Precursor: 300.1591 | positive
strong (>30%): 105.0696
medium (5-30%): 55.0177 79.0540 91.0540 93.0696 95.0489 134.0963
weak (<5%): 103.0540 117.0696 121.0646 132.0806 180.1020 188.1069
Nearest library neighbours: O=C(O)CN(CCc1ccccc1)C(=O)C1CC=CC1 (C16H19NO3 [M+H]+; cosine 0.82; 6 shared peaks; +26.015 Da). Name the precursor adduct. [M+H]+. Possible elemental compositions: C18H21NO3 (-1.1 ppm), C9H23FN5O3P (-1.4 ppm), C13H22ClN5O (+1.8 ppm); 15 CHNOPSFCl formulas within 5 ppm. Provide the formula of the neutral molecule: C18H21NO3. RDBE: 9. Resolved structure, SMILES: O=C(O)CN(CCc1ccccc1)C(=O)C1CC2C=CC1C2. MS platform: Orbitrap ID-X. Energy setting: 60% (normalized).
